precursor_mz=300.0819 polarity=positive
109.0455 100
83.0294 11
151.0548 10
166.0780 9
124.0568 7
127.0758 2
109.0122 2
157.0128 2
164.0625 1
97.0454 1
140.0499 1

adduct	[M+H]+
formula	C12H14FN3O3S
fragments	109.0455 C7H6F+
rdbe	7
smiles	Cc1c(F)cccc1S(=O)(=O)Nc1noc(C(C)C)n1
instrument	Bruker timsTOF Pro 2
collision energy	40 eV
ccs	163.6
